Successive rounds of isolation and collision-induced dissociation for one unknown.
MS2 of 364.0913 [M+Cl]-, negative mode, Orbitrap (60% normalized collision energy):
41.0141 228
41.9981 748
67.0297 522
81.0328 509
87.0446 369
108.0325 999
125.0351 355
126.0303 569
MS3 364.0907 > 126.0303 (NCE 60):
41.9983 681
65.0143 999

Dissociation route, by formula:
C13H19ClN3O7- -(C9H15ClO5)-> C4H4N3O2-
What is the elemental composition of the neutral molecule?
C13H19N3O7
Is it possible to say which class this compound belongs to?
Pyrimidine nucleosides
Q: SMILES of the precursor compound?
CC(C)C(=O)OCC1OC(n2ccc(NO)nc2=O)C(O)C1O
